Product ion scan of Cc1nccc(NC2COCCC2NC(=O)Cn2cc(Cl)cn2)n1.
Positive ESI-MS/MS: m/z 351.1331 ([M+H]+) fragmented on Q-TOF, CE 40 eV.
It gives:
dominant (above 30% of base peak): 351.1322 [C15H20ClN6O2+]	235.1189 [C11H15N4O2+]	231.1245 [C12H15N4O+]	219.1243 [C11H15N4O+]	192.1135 [C10H14N3O+]	174.1033 [C10H12N3+]	162.1035	122.0722	115.0069 [C4H4ClN2+]	110.0720 [C5H8N3+]	83.0494 [C5H7O+]
intermediate (5-30%): 333.1237 [C15H18ClN6O+]	249.1353 [C12H17N4O2+]	209.1392 [C10H17N4O+]	201.1132 [C11H13N4+]	164.0821 [C8H10N3O+]	136.0874 [C7H10N3+]	134.0718 [C7H8N3+]	82.0659 [C5H8N+]
Ion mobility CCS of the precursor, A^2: 182.1
